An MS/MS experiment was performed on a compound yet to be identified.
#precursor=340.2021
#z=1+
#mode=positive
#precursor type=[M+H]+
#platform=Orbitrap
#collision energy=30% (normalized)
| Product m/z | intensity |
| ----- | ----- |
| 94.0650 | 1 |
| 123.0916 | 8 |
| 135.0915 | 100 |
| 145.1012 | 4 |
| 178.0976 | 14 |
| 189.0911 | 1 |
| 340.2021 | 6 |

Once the [M+H]+ adduct is accounted for, M = 340.2021 - 1.0073 = 339.1948 Da.
Candidates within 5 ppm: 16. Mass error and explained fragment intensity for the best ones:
C20H25N3O2 +0.4 ppm, 100%
C17H26FN3O3 -2.9 ppm, 100%
C15H26ClN7 +3.0 ppm, 99%
Candidate C20H25N3O2 preferred (+0.4 ppm, RDBE 10); candidates such as C17H26FN3O3 achieve the same coverage only with more heteroatom kinds.
Which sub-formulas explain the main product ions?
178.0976 C9H12N3O+, loss of C11H14O
145.1012 C11H13+, loss of C9H13N3O2
135.0915 C8H11N2+, loss of C12H15NO2
123.0916 C7H11N2+, loss of C13H15NO2
Fragments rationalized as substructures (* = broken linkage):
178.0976 *C(=O)NCc1cc(C2CC2)nn1C
135.0915 *Cc1cc(C2CC2)nn1C
123.0916 *c1cc(C2CC2)nn1C
Compound: Cn1nc(C2CC2)cc1CNC(=O)C1CCCOC1c1ccccc1; Formula: C20H25N3O2
